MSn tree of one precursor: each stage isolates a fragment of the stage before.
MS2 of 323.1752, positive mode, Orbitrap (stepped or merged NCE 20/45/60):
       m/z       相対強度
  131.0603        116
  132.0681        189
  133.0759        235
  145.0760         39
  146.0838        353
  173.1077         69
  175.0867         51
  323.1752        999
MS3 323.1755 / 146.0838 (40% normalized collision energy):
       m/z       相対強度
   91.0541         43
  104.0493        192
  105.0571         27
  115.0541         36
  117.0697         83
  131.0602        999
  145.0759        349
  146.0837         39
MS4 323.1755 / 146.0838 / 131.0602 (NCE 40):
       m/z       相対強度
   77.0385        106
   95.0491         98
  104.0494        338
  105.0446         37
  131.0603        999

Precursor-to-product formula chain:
C20H23N2O2+, minus C11H13O2 gives C9H10N2+, minus CH3 gives C8H7N2+
adduct: [M+H]+
formula: C20H22N2O2
name: 3-indan-5-yloxy-1-(2-methylbenzimidazolyl)propan-2-ol
smiles: c1cc2c(cc1OCC(O)Cn1c(C)nc3ccccc31)CCC2
